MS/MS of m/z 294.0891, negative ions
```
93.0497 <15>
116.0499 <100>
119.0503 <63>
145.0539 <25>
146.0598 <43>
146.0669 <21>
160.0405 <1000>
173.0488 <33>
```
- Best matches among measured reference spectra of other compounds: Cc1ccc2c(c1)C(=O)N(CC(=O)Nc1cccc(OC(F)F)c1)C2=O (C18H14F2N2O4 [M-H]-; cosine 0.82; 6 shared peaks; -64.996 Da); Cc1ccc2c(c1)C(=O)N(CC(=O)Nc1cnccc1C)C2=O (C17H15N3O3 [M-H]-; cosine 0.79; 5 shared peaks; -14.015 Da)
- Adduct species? [M-H]-
- Neutral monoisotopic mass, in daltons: 295.0957
- Formula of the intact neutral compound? C16H13N3O3
- Which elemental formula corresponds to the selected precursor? C16H12N3O3-
- Formula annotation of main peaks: 173.0488 C10H7NO2-; 160.0405 C9H6NO2-; 146.0598 C9H8NO-; 119.0503 C8H7O-; 116.0499 C8H6N-
- What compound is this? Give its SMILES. Cc1ccc2c(c1)C(=O)N(CC(=O)Nc1cccnc1)C2=O
- MS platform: Bruker timsTOF Pro 2
- Energy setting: 60 eV
- Collision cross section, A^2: 171.9
